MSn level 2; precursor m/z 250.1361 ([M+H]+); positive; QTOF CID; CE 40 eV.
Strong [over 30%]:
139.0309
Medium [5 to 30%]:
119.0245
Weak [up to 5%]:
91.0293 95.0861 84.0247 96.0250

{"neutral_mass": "249.1277", "formula": "C13H16FN3O", "smiles": "N(C(=O)N1CCC2(CCC2)C1)c1ccc(F)nc1"}
